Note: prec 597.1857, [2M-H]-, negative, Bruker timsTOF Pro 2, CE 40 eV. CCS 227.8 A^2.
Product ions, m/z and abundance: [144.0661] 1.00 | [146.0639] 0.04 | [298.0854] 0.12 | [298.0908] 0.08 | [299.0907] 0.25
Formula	C14H15F2NO4
Fragments	144.0661 C6H10NO3-
Rdbe	7
Smiles	O=C(O)CC1COCCN1C(=O)Cc1cccc(F)c1F
